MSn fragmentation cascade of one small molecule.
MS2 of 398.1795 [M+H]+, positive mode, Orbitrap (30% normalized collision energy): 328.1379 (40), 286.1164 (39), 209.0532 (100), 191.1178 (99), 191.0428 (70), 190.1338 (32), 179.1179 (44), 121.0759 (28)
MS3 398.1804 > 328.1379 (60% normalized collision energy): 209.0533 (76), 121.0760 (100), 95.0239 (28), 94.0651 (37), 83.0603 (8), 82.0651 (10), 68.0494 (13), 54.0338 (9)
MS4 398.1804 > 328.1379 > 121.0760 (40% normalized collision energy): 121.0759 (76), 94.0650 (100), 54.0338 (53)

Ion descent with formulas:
C18H23F3N5O2+ -(C4H6O)-> C14H17F3N5O+ -(C7H8F3N3O)-> C7H9N2+
1. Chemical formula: C18H22F3N5O2
2. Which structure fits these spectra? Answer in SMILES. CC(C)c1nnc(C23CCC2CCN3C(=O)c2ccn(CCC(F)(F)F)n2)o1
